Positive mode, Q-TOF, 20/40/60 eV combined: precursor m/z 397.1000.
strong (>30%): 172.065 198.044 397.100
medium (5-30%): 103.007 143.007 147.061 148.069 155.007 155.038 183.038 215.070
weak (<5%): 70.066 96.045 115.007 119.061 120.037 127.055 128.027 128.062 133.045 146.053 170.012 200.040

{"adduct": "[M+H]+", "neutral_mass": "396.0920", "precursor_ion": "C18H20Cl2FN4O+", "fragments": "215.070 C8H12ClN4O+; 198.044 C8H9ClN3O+; 183.038 C10H9ClF+; 148.069 C10H9F+; 147.061 C10H8F+", "diagnostic_ions": "70.066 = pyrrolinium (proline/pyrrolidine immonium)", "formula": "C18H19Cl2FN4O", "rdbe": "10", "groups": "urea, benzene ring, pyrrolidine, pyrazole, aryl fluoride, aryl chloride", "smiles": "O=C(NCC1(c2ccc(F)cc2Cl)CC1)N1CCC(n2cc(Cl)cn2)C1"}
